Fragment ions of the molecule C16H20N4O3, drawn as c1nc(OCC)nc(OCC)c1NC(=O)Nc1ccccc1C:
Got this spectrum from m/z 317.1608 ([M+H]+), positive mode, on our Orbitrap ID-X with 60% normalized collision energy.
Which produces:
strong (>30%): 128.0453 154.0246
medium (5-30%): 55.0289 73.0394 81.0081 83.0238 108.0806 129.0293 129.0697 136.9980
weak (<5%): 111.0187
